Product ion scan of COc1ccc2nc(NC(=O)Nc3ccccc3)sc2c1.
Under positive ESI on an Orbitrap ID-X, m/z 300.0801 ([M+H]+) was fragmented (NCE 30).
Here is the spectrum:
strong (>30%): 181.043 [C8H9N2OS+]
medium (5-30%): 207.022 [C9H7N2O2S+]
